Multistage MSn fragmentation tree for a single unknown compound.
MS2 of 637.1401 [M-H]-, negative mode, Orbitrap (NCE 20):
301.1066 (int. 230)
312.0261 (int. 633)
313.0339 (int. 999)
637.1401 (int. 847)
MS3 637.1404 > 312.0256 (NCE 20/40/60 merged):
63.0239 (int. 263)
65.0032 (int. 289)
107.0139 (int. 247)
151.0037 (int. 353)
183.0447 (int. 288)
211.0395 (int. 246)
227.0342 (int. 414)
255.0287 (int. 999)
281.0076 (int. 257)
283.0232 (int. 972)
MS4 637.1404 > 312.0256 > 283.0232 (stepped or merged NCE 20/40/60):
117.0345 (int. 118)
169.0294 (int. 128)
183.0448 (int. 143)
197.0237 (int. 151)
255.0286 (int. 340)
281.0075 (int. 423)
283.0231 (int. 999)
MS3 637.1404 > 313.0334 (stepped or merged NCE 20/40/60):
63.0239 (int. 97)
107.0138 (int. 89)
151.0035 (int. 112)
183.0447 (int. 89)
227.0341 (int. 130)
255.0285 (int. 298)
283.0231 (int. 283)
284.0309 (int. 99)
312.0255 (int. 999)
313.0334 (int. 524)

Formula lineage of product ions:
C28H29O17- -(C12H21O10)-> C16H8O7- -(CHO)-> C15H7O6-
C28H29O17- -(C12H20O10)-> C16H9O7-
Question: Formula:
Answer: C28H30O17
Question: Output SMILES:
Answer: O=c1c(OC2OC(CO)C(O)C(O)C2OC2OC(CO)C(O)C(O)C2O)c(-c2ccc(O)cc2)oc2cc3c(c(O)c12)OCO3
